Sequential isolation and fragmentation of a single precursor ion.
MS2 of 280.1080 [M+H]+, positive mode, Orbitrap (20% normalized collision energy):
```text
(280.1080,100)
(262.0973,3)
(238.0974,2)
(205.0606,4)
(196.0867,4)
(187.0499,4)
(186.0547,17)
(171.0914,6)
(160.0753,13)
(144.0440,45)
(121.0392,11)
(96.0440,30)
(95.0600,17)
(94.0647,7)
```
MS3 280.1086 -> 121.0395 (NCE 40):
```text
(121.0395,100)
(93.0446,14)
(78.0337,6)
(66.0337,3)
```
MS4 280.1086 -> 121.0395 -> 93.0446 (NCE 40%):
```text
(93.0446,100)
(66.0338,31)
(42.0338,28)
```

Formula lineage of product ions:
C16H14N3O2+ -(C10H9NO)-> C6H5N2O+ -(CO)-> C5H5N2+
Question: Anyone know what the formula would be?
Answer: C16H13N3O2
Question: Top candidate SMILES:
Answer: Cc1onc(-c2ccccc2)c1C(=O)Nc1ccncc1
Question: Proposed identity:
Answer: 5-methyl-3-phenyl-N-(pyridin-4-yl)-1,2-oxazole-4-carboxamide
